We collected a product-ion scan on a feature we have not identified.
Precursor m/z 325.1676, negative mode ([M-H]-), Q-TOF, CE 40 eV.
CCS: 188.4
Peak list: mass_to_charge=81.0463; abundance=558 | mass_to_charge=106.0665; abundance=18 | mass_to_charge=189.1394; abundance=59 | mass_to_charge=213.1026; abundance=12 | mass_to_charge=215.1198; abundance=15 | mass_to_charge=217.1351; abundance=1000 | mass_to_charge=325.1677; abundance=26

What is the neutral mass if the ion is [M-H]-? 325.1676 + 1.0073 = 326.1749 Da.
Formula: C18H22N4O2, +1.8 ppm, RDBE 10 (one of 32 candidates at 10 ppm).
Which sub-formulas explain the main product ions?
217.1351 C13H17N2O-, loss of C5H4N2O
189.1394 C12H17N2-, loss of C6H4N2O2
81.0463 C4H5N2-, loss of C14H16N2O2
The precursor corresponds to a C18H22N4O2 species with structure Cc1ccc(NC(=O)c2cn[nH]c2C)cc1C(=O)N1CCCCC1.
